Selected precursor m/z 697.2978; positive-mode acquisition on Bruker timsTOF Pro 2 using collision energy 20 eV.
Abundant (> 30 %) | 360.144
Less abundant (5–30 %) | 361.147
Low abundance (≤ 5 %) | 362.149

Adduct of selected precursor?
[2M+Na]+
Monoisotopic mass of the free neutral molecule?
337.1539
Formula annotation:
C18H19N5O2
